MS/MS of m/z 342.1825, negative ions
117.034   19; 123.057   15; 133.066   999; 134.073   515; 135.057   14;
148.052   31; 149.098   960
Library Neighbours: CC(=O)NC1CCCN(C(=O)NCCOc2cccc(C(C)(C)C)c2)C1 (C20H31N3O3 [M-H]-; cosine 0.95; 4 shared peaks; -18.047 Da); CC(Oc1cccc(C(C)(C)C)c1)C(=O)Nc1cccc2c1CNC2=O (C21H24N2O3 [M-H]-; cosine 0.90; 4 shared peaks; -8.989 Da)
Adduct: [M-H]-
Formula: C19H25N3O3
Fragments: 149.098 C10H13O-; 148.052 C7H6N3O-; 134.073 C7H8N3-; 133.066 C9H9O-
Smiles: Cc1n[nH]c(=O)c(C(=O)NCCOc2cccc(C(C)(C)C)c2)c1C
Instrument: Bruker timsTOF Pro 2
Collision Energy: 60 eV
Ccs: 190.0
